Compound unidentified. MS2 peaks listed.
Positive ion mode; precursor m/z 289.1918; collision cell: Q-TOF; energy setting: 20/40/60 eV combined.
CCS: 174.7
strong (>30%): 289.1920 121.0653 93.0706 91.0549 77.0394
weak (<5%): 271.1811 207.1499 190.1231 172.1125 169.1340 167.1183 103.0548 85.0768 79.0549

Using [M+H]+, the arithmetic 289.1918 - 1.0073 gives 288.1845 Da for M.
The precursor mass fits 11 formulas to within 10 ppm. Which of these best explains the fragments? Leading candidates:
C17H24N2O2 +2.6 ppm, 41%
C12H25ClN6 +5.6 ppm, 29%
C10H21FN8O +7.9 ppm, 37%
Fragment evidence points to C17H24N2O2; deviation +2.6 ppm, 7 rings plus double bonds.
Key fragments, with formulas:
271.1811 C17H23N2O+, loss of water (H2O)
190.1231 C12H16NO+, loss of C5H9NO
169.1340 C9H17N2O+, loss of C8H8O
121.0653 C8H9O+, loss of C9H16N2O
93.0706 C7H9+, loss of C10H16N2O2
91.0549 C7H7+, loss of C10H18N2O2; benzyl/tropylium
77.0394 C6H5+, loss of C11H20N2O2; phenyl
Solution: N-(1-{[4-(hydroxymethyl)phenyl]methyl}pyrrolidin-3-yl)cyclobutanecarboxamide (C17H24N2O2), SMILES O=C(NC1CCN(Cc2ccc(CO)cc2)C1)C1CCC1.
